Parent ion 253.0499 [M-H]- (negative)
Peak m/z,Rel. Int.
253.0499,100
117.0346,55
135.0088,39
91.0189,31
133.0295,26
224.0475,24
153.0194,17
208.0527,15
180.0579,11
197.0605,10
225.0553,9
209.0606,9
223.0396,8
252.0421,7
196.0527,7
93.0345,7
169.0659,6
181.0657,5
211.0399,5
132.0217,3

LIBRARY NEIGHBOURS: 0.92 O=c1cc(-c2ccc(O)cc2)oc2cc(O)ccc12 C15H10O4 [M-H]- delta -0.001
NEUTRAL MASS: 254.0579
FORMULA: C15H10O4
PRECURSOR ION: C15H9O4-
CLASS: Aurone flavonoids
NP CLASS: Shikimates and Phenylpropanoids > Flavonoids
SMILES: O=C1C(=Cc2ccc(O)cc2)Oc2cc(O)ccc21
NAME: Hispidol
MAIN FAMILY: Fabaceae
INSTRUMENT: Orbitrap ID-X
COLLISION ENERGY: NCE 45%
